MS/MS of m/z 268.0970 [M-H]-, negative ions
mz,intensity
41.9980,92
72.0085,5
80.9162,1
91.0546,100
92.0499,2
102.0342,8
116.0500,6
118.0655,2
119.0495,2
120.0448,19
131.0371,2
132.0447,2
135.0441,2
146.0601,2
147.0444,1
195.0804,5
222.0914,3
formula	C16H15NO3
fragments	222.0914 C15H12NO-, 120.0448 C7H6NO-, 116.0500 C8H6N-, 102.0342 C7H4N-, 91.0546 C7H7-, 72.0085 C2H2NO2-, 41.9980 CNO-
neutral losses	CH2O2 (formic acid (or H2O + CO)) to 222.0914
diagnostic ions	41.9980 = cyanate
class	Organic acids and derivatives / Carboxylic acids and derivatives
np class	Amino acids and Peptides; Small peptides; Dipeptides
smiles	O=C(NC(Cc1ccccc1)C(=O)O)c1ccccc1
name	N-Benzoyl-l-phenylalanine
instrument	Orbitrap ID-X
collision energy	NCE 60%
